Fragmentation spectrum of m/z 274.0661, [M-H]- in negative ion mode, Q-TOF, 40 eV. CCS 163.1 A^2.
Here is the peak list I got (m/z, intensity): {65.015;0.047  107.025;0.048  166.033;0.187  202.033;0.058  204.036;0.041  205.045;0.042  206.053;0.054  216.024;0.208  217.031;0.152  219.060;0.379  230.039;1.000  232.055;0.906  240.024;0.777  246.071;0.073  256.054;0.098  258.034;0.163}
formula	C13H13N3O2S
smiles	CC(C)c1csc2nc(Cc3ccon3)[nH]c(=O)c12
name	2-[(1,2-oxazol-3-yl)methyl]-5-(propan-2-yl)-3H,4H-thieno[2,3-d]pyrimidin-4-one
